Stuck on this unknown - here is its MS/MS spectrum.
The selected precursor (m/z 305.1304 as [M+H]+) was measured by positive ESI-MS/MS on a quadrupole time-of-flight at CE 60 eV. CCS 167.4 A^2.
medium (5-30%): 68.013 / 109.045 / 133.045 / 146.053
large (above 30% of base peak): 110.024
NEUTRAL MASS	304.1223
PRECURSOR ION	C16H18FN2O3+
FRAGMENTS	146.053 C10H7F+; 133.045 C9H6F+; 110.024 C5H4NO2+; 109.045 C7H6F+; 68.013 C3H2NO+
DIAGNOSTIC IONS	109.045 = fluorobenzyl
FORMULA	C16H17FN2O3
RDBE	9
GROUPS	amide; benzene ring; aryl fluoride
SMILES	Cc1ocnc1C(=O)NCC1CCOC1c1ccc(F)cc1
